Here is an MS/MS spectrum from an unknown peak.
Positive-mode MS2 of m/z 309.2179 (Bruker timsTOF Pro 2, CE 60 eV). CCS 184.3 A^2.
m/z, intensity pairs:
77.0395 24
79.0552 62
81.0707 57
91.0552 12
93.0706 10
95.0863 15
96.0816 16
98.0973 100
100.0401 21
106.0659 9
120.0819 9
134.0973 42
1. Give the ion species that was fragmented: [M+H]+
2. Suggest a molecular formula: C17H28N2O3
3. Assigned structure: CC(C)(C)c1cnc(CCC(=O)NCC2(CO)CCCC2)o1
4. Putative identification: 3-(5-tert-butyl-1,3-oxazol-2-yl)-N-{[1-(hydroxymethyl)cyclopentyl]methyl}propanamide
